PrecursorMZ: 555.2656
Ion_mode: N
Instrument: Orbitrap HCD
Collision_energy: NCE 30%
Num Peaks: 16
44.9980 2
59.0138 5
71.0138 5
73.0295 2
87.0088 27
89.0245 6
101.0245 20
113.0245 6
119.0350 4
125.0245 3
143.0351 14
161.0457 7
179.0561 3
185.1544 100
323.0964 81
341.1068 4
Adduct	[M+HCOO]-
Formula	C23H42O12
Smiles	C(CCCCCCC(=O)OCC1OC(OC2OC(CO)C(O)C(O)C2O)C(O)C(O)C1O)C(C)C
